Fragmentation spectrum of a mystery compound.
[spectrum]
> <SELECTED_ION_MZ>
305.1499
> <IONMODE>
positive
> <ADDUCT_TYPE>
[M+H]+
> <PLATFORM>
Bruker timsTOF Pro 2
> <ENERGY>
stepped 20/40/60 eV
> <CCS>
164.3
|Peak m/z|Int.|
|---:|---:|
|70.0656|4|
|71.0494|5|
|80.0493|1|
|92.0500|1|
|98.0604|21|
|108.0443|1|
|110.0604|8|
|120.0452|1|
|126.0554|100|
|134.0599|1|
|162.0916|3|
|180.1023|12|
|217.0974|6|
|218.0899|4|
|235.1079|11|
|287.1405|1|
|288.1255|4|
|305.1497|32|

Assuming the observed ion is [M+H]+, M is 305.1499 - 1.0073 = 304.1426 Da.
Taking C16H20N2O4 from the 29 candidates at 10 ppm (+1.0 ppm error, RDBE 8).
Key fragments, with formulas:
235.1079 C12H15N2O3+, loss of C4H6O
180.1023 C10H14NO2+, loss of C6H7NO2
126.0554 C6H8NO2+, loss of C10H13NO2
110.0604 C6H8NO+, loss of C10H13NO3
98.0604 C5H8NO+, loss of C11H13NO3
These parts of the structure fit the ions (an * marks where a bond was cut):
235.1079 *Oc1ccccc1NC(=O)C1CCNC(=O)C1
180.1023 *Nc1ccccc1OC1CCOC1
126.0554 *C(=O)C1CCNC(=O)C1
110.0604 *Nc1ccccc1O*
In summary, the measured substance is O=C1CC(C(=O)Nc2ccccc2OC2CCOC2)CCN1, of composition C16H20N2O4.
